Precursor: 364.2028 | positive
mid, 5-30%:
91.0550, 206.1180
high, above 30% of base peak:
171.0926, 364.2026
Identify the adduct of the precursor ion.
[M+H]+
What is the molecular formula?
C22H25N3O2
Key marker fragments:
91.0550 = benzyl/tropylium
Tentative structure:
CCN(Cc1nccn1Cc1ccccc1)CC1COc2ccccc2O1
Instrument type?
Bruker timsTOF Pro 2
Collision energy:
20 eV
Collision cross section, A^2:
184.3
